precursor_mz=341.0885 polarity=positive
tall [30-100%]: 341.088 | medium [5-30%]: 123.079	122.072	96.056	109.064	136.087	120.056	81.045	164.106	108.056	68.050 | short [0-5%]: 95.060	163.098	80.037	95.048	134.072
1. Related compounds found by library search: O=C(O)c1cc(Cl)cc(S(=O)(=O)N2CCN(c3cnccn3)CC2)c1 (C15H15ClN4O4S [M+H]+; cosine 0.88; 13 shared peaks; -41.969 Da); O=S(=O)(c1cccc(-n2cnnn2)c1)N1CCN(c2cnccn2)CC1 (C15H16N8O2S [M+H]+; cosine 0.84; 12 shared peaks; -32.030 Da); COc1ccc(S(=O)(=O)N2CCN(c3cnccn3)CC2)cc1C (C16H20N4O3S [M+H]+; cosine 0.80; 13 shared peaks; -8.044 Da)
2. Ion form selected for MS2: [M+H]+
3. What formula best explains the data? C14H14F2N4O2S
4. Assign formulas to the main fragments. 136.087 C7H10N3+; 122.072 C6H8N3+; 120.056 C6H6N3+; 96.056 C4H6N3+; 81.045 C4H5N2+
5. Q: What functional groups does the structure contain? sulfonamide; benzene ring; piperazine; aryl fluoride
6. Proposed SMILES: O=S(=O)(c1cc(F)cc(F)c1)N1CCN(c2cnccn2)CC1
7. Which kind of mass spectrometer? Bruker timsTOF Pro 2
8. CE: stepped 20/40/60 eV
9. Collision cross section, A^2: 174.4
